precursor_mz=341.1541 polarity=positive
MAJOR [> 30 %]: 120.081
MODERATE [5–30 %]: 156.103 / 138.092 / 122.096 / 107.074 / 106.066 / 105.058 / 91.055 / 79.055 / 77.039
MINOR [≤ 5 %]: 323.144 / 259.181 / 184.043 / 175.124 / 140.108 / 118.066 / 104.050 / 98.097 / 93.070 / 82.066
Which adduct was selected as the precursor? [M+H]+. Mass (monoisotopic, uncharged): 340.1457. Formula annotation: C16H24N2O4S. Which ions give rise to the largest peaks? 156.103 C8H14NO2+; 138.092 C8H12NO+; 120.081 C8H10N+; 106.066 C7H8N+; 105.058 C7H7N+. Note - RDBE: 6. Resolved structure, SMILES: CN(C)c1cccc(S(=O)(=O)N2CCC(CCC(=O)O)CC2)c1. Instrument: Bruker timsTOF Pro 2. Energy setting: 40 eV. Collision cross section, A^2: 174.7.
